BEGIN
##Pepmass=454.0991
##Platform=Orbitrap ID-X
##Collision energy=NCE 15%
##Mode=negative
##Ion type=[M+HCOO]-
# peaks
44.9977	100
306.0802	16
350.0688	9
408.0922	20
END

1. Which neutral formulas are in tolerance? C19H18ClF2N3O3 (+1.0 ppm), C23H15N5OS (+2.9 ppm), C13H20ClF4N3O5 (-4.6 ppm); 92 CHNOPSFCl formulas within 5 ppm
2. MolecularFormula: C19H18ClF2N3O3
3. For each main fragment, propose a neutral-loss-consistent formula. 408.0922 C19H17ClF2N3O3-; 350.0688 C19H13ClN3O2-; 44.9977 CHO2-
4. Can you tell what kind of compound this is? Quinoline carboxylic acids
5. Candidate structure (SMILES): NC1CN(c2c(F)cc3c(=O)c(C(=O)O)cn(C4CC4F)c3c2Cl)CC12CC2
6. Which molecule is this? Sitafloxacin
